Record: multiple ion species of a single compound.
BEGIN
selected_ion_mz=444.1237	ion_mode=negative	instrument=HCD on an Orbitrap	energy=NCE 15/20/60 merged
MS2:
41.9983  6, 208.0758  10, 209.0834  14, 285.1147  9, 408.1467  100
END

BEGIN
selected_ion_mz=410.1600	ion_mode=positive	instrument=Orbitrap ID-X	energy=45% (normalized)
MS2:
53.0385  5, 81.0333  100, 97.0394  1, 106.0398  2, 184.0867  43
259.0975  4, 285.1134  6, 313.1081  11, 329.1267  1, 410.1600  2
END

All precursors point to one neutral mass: 409.1543 from 444.1237 as [M+Cl]-; 409.1527 from 410.1600 as [M+H]+.
1. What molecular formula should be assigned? C24H19N5O2
2. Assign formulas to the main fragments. from the [M+Cl]- precursor, 408.1467 C24H18N5O2-, 285.1147 C18H13N4-, 209.0834 C12H9N4-, 41.9983 CNO-
3. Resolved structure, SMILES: O=C(NCc1ccco1)c1cccc(Nc2c(-c3ccccc3)nc3cnccn23)c1
4. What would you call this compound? N-[(FURAN-2-YL)METHYL]-3-({2-PHENYLIMIDAZO[1,2-A]PYRAZIN-3-YL}AMINO)BENZAMIDE
